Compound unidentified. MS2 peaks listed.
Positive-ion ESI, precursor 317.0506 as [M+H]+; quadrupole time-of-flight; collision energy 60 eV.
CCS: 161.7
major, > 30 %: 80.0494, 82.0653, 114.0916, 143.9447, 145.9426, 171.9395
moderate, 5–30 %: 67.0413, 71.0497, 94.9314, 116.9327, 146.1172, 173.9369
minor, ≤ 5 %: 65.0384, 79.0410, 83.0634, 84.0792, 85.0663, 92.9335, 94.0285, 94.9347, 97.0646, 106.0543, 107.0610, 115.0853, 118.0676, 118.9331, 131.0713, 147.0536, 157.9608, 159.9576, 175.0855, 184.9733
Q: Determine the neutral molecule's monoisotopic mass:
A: 316.0423
Q: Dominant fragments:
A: 114.0916 C6H12NO+; 82.0653 C5H8N+; 80.0494 C5H6N+
Q: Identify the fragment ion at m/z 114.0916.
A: C6H12NO+
Q: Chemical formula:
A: C12H17BrN2O3
Q: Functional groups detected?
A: amide, methoxy, pyrrolidine, aryl bromide
Q: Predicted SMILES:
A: N1(C(=O)c2cc(Br)c[nH]2)CC(OC)CC1COC
